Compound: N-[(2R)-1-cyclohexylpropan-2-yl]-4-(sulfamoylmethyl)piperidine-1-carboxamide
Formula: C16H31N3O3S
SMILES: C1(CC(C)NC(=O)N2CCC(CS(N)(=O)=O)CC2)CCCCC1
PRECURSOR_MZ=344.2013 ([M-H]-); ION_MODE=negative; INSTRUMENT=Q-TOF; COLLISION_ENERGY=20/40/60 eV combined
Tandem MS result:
intense, over 30%: m/z 177.0704 [C6H13N2O2S-]
moderate, 5 to 30%: m/z 78.9735 [HNO2S-]; 79.9810 [H2NO2S-]
faint, up to 5%: m/z 344.2019 [C16H30N3O3S-]
Collision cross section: 190.1
